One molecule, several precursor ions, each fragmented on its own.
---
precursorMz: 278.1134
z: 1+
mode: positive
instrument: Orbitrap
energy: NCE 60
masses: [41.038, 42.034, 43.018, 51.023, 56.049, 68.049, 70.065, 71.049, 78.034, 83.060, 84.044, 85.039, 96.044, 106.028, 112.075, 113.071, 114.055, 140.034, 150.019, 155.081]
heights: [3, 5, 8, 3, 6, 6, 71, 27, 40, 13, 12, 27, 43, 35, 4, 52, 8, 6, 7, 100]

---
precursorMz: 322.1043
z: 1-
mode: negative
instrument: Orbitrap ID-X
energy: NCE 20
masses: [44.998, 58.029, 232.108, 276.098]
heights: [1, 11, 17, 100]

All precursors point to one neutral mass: 277.1061 from 278.1134 as [M+H]+, 277.1061 from 322.1043 as [M+HCOO]-.
formula	C13H15N3O4
fragments	from the [M+HCOO]- precursor, 276.098 C13H14N3O4-; 232.108 C12H14N3O2-; 58.029 C2H4NO-
smiles	CC(=O)NC1CCN(C(=O)c2ccc(C(=O)O)nc2)C1
